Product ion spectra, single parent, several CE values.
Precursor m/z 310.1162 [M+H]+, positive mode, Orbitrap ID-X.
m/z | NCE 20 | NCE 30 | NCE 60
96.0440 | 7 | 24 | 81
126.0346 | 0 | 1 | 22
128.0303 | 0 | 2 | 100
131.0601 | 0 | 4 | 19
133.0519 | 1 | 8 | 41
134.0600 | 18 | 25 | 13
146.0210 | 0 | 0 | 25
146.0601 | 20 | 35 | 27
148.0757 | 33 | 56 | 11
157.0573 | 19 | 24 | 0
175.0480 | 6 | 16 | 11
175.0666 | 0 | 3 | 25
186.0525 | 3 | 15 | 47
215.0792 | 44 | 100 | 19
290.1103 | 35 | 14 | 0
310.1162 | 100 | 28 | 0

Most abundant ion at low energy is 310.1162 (C15H15F3N3O+); at high energy it is 128.0303 (C6H4F2N+).
{"formula": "C15H14F3N3O", "smiles": "FC(F)(F)c1cccnc1N1CC(COc2cccnc2)C1"}
